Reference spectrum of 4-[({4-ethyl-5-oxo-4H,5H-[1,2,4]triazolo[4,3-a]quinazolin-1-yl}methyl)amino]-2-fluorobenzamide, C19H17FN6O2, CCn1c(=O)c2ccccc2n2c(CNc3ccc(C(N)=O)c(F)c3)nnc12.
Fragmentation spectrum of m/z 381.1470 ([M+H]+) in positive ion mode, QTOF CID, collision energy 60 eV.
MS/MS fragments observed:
102.0343 <28> [C7H4N+] 116.0502 <57> 130.0296 <41> 144.0450 <100> 167.0622 <13> [C8H8FN2O+] 171.0562 <26> 187.0616 <31> [C9H7N4O+] 199.0618 <38> [C10H7N4O+]
